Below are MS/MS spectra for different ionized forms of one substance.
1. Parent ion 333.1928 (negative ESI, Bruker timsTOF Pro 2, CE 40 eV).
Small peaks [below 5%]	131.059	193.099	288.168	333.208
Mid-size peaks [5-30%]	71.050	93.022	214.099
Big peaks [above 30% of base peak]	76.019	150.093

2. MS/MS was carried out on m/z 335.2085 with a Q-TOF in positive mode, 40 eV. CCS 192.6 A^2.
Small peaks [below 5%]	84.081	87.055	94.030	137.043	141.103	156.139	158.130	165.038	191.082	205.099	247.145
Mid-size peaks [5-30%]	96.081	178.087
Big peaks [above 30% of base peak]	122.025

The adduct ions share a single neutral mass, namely 334.2001 from 333.1928 as [M-H]-, 334.2012 from 335.2085 as [M+H]+.
1. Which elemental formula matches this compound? C17H26N4O3
2. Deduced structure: CC(C)COc1ccc(C(=O)NC2CCN(CC(N)=O)CC2)cn1
3. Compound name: N-[1-(carbamoylmethyl)piperidin-4-yl]-6-(2-methylpropoxy)pyridine-3-carboxamide
